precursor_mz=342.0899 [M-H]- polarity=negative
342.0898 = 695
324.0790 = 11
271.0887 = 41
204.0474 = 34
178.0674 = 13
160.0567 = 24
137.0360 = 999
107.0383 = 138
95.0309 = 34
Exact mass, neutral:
343.0968
Possible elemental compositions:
C17H14FN3O4 (+1.0 ppm), C12H24Cl2N3O2P (-3.3 ppm), C17H17N3O3S (-5.5 ppm), C12H20F3N3OS2 (-8.2 ppm); 80 CHNOPSFCl formulas within 10 ppm
Molecular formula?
C17H14FN3O4
Main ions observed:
271.0887 C15H12FN2O2-, 204.0474 C11H7FNO2-, 137.0360 C6H5N2O2-
Does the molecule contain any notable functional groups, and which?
amide, nitro, benzene ring, aryl fluoride
What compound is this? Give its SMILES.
O=C(Nc1cccc([N+](=O)[O-])c1)C(=O)NC1(c2cccc(F)c2)CC1
Compound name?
N-[1-(3-fluorophenyl)cyclopropyl]-N'-(3-nitrophenyl)ethanediamide
Instrument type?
Bruker timsTOF Pro 2
CE:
20/40/60 eV combined
Collision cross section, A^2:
185.4
